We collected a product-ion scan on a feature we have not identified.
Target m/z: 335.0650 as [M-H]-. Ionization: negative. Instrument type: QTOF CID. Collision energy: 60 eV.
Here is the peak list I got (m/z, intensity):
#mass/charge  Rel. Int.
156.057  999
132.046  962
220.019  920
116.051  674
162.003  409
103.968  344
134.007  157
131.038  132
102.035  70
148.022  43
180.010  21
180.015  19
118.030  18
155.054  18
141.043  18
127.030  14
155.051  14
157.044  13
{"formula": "C14H16N4O2S2", "groups": "aniline nitrogen; nitrile; sulfonamide; benzene ring", "smiles": "c1c(C#N)ccc(S(=O)(=O)Nc2nnc(C(C)(C)C)s2)c1C"}
